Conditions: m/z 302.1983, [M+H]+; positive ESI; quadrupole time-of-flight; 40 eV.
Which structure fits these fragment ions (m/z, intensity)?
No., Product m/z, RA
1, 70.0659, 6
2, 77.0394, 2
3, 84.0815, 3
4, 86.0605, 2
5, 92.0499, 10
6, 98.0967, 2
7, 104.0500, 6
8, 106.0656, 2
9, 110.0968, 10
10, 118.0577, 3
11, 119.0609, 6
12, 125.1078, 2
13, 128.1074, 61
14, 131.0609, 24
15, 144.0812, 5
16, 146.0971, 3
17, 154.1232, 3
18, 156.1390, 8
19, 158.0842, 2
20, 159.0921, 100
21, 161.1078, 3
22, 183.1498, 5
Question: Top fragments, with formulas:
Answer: 156.1390 C9H18NO+; 128.1074 C7H14NO+; 110.0968 C7H12N+; 92.0499 C6H6N+; 70.0659 C4H8N+
Question: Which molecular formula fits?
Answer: C16H23N5O
Question: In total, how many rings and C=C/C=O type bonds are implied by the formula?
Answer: 8
Question: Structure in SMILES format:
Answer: CC1CN(CCCc2nnnn2-c2ccccc2)CC(C)O1
